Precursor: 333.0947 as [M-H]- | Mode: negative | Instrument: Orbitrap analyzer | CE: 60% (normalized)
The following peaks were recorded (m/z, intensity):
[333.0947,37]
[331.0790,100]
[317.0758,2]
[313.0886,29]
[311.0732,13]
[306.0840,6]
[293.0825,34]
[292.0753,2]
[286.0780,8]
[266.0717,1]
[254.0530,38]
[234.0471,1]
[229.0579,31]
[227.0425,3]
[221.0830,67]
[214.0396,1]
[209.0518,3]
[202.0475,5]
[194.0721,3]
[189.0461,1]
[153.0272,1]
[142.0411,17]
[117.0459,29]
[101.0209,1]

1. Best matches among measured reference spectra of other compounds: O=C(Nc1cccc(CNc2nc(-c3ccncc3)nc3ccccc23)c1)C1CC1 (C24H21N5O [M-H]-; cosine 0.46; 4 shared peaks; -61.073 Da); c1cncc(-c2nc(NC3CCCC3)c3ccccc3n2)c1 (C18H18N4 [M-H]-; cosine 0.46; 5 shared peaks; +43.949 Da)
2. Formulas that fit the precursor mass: C10H18ClF3N4O3 (+0.1 ppm), C9H10F4N10 (-1.9 ppm), C14H21ClFN2O2P (+2.0 ppm), C19H12F2N4 (-3.1 ppm); 42 CHNOPSFCl formulas within 5 ppm
3. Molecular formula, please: C19H12F2N4
4. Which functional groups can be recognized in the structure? aniline nitrogen, benzene ring, pyridine, pyrimidine, aryl fluoride
5. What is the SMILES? Fc1ccc(Nc2nc(-c3ccncc3)nc3ccccc23)cc1F
